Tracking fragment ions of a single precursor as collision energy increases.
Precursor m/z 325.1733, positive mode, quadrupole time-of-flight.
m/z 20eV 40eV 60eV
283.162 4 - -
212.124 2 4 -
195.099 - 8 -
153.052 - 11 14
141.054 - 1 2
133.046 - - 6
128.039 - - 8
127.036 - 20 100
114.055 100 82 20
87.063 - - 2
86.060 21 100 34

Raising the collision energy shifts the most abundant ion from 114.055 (C5H8NO2+) to 127.036 (C7H5F2+).
adduct: [M+H]+
fragments: 153.052 C9H7F2+, 127.036 C7H5F2+, 114.055 C5H8NO2+, 86.060 C4H8NO+
formula: C17H22F2N2O2
smiles: CC(=O)N(C)CC(=O)NCC1(c2c(F)cccc2F)CCCC1
